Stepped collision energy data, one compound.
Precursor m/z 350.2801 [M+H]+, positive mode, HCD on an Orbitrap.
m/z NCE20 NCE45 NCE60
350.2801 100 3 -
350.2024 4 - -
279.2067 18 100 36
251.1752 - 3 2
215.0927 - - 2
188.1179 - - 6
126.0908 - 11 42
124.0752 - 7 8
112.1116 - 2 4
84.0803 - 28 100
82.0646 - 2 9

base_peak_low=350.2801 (C20H36N3O2+); base_peak_high=84.0803 (C5H10N+)
Fragments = 279.2067 C16H27N2O2+; 126.0908 C7H12NO+; 84.0803 C5H10N+
Formula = C20H35N3O2
Smiles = C1CCCC(CCN2CCCC2)N1C(=O)CC1CCN(C(C)=O)CC1
Name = 2-(1-ACETYLPIPERIDIN-4-YL)-1-{2-[2-(PYRROLIDIN-1-YL)ETHYL]PIPERIDIN-1-YL}ETHAN-1-ONE
